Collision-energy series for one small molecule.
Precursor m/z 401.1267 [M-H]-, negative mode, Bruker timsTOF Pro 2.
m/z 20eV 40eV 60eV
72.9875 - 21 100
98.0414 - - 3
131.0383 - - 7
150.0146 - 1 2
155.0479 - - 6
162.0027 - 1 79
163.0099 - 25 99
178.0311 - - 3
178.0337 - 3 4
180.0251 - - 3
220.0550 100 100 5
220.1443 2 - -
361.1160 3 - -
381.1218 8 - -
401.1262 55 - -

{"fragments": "220.0550 C10H10N3OS-", "formula": "C17H21F3N4O2S", "name": "1-{5-[(3-methoxyphenyl)methyl]-1,3,4-thiadiazol-2-yl}-3-(1,1,1-trifluoro-3,3-dimethylbutan-2-yl)urea", "smiles": "n1nc(NC(=O)NC(C(C)(C)C)C(F)(F)F)sc1Cc1cccc(OC)c1"}
